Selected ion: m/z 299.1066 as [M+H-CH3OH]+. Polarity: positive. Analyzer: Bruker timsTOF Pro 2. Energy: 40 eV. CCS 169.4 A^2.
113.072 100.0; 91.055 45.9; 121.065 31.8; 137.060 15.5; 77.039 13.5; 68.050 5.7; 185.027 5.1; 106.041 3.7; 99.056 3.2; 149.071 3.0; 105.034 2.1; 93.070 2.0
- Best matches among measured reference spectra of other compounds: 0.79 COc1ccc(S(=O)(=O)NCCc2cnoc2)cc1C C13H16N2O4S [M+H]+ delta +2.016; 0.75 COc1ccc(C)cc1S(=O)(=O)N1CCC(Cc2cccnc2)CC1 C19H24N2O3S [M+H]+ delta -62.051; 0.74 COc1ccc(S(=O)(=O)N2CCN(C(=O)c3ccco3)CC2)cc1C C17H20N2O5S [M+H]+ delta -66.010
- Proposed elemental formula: C14H22N2O5S
- Exercise: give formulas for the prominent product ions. 185.027 C8H9O3S+, 121.065 C8H9O+, 113.072 C5H9N2O+, 91.055 C7H7+, 77.039 C6H5+
- functional_groups: amide; methoxy; sulfonamide; benzene ring
- SMILES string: COc1ccc(S(=O)(=O)N(CCOC)C(C)C(N)=O)cc1C
- What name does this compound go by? 2-[N-(2-methoxyethyl)-4-methoxy-3-methylbenzenesulfonamido]propanamide
